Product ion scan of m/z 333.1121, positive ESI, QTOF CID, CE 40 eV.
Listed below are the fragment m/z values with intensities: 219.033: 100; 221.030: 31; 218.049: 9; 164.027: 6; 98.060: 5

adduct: [M+H]+
fragments: 219.033 C11H8ClN2O+; 218.049 C11H9ClN3+; 98.060 C5H8NO+
formula: C16H17ClN4O2
rdbe: 10
groups: amide, benzene ring, imidazole, aryl chloride
smiles: Cc1[nH]c(-c2cccc(Cl)c2)nc1C(=O)NC1CC(C(N)=O)C1
